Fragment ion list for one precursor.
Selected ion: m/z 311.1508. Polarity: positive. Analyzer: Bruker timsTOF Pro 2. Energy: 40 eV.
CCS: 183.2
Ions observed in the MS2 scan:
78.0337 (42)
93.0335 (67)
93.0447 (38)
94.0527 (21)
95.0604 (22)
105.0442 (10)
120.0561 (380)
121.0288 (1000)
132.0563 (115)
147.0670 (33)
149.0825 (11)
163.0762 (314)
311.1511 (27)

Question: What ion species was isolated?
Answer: [M+H]+
Question: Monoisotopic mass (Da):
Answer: 310.1430
Question: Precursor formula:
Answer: C17H19N4O2+
Question: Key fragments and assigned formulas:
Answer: 163.0762 C10H11O2+; 147.0670 C7H7N4+; 132.0563 C7H6N3+; 121.0288 C7H5O2+; 120.0561 C6H6N3+; 93.0335 C6H5O+
Question: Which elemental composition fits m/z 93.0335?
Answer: C6H5O+
Question: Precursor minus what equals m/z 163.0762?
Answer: C7H8N4
Question: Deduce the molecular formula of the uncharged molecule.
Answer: C17H18N4O2
Question: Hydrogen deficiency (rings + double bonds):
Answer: 11
Question: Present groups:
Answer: amide; benzene ring; pyridine
Question: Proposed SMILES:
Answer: CCCOc1ccc(C(=O)NCc2nnc3ccccn23)cc1
